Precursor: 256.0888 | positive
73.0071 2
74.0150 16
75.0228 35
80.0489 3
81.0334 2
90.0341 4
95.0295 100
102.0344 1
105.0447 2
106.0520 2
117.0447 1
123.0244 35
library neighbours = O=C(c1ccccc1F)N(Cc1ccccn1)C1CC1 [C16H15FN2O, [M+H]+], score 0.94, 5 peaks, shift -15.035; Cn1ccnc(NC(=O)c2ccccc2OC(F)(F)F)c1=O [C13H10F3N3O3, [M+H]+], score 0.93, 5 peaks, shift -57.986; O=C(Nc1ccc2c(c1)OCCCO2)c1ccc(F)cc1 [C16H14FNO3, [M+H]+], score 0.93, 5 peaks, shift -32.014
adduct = [M+H]+
candidate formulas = C14H10FN3O (+2.9 ppm), C7H18N3O3PS (+3.4 ppm), C12H15FNO2P (-3.6 ppm), C6H14FN5O3S (+5.4 ppm); 20 CHNOPSFCl formulas within 10 ppm
formula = C14H10FN3O
rdbe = 11
smiles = O=C(Nc1ccc2cn[nH]c2c1)c1ccccc1F
instrument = Bruker timsTOF Pro 2
collision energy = 60 eV
ccs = 160.2
